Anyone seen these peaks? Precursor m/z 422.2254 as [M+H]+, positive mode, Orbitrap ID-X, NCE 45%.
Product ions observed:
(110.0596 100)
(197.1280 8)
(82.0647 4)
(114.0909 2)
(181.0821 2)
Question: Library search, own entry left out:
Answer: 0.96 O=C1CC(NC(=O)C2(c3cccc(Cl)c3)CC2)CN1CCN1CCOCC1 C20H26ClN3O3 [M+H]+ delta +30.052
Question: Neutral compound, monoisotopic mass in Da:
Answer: 421.2177
Question: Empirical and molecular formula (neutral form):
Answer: C22H29F2N3O3
Question: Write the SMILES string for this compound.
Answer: O=C1CC(NC(=O)C2(c3ccc(F)cc3F)CCCC2)CN1CCN1CCOCC1
